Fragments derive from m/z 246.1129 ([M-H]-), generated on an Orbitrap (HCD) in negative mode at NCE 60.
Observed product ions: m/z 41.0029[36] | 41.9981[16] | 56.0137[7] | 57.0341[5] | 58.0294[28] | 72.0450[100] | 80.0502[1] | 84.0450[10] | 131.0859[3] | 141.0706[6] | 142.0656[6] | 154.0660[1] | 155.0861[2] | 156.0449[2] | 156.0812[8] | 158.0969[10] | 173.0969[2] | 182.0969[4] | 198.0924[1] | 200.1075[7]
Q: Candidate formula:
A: C14H17NO3
Q: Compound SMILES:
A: C(=O)(O)C1(c2ccccc2)CCN(C(C)=O)CC1
